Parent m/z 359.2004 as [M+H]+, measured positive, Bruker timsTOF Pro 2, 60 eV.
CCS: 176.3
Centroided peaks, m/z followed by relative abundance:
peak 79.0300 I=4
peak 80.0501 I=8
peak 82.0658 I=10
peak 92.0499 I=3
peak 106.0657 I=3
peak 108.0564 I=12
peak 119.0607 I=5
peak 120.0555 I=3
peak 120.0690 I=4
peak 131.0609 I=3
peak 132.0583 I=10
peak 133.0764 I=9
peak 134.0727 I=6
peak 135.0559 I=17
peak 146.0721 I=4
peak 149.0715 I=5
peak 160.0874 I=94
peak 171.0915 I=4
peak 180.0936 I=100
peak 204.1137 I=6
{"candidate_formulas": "C19H32Cl2N2 (-3.2 ppm), C18H23FN6O (+3.9 ppm), C19H28F2O4 (-6.8 ppm), C20H32ClFS (+9.5 ppm); 52 CHNOPSFCl formulas within 10 ppm", "formula": "C18H23FN6O", "fragments": "180.0936 C9H11FN3+, 160.0874 C9H10N3+, 135.0559 C7H7N2O+", "rdbe": "10", "smiles": "CN(C)C(=O)c1ccc(N(C)CC2CC(F)CN2c2ccncn2)nc1"}
